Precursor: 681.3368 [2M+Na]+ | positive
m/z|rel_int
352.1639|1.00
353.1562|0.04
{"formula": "C18H23N3O3", "precursor_ion": "C36H46N6NaO6+", "instrument": "Bruker timsTOF Pro 2", "collision_energy": "40 eV", "ccs": "258.6"}
